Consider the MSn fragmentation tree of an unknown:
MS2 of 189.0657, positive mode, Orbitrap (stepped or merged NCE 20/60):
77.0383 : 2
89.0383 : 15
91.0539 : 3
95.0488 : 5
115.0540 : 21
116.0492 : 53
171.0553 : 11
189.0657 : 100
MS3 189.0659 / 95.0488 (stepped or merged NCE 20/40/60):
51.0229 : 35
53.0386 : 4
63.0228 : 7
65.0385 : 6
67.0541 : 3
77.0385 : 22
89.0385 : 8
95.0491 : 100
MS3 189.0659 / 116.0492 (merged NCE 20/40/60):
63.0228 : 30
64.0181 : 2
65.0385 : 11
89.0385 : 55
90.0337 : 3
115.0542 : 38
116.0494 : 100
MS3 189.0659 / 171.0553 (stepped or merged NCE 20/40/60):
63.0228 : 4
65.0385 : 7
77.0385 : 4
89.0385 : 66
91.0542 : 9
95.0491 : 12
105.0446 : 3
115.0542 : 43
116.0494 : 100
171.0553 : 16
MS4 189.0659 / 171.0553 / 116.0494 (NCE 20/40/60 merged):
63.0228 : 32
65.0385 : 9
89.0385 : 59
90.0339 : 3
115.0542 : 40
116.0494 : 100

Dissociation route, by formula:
C10H9N2O2+, minus H2O gives C10H7N2O+, minus C2HNO gives C8H6N+
ADDUCT: [M+H]+
FORMULA: C10H8N2O2
SMILES: O=C(O)c1cc(-c2ccccc2)n[nH]1
